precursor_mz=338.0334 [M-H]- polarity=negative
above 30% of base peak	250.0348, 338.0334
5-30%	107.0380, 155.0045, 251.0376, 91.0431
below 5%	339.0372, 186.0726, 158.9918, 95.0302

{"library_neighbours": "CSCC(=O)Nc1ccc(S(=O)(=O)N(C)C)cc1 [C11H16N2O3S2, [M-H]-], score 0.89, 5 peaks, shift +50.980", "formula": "C15H14FNO3S2", "precursor_ion": "C15H13FNO3S2-", "smiles": "CSCC(=O)Nc1ccc(S(=O)(=O)c2ccc(F)cc2)cc1", "instrument": "Bruker timsTOF Pro 2", "collision_energy": "20/40/60 eV combined", "ccs": "179.2"}
